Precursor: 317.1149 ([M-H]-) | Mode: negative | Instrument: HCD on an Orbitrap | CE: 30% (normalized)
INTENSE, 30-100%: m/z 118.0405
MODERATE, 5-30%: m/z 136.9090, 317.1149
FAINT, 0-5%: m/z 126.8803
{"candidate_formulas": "C17H14N6O (-2.3 ppm), C12H25F2O3PS (-2.6 ppm), C12H22F3O4P (+4.4 ppm); 28 CHNOPSFCl formulas within 5 ppm", "formula": "C17H14N6O", "fragments": "118.0405 C6H4N3-", "smiles": "Cc1cc(NC(=O)c2ccc3nccn3n2)n(-c2ccccc2)n1"}
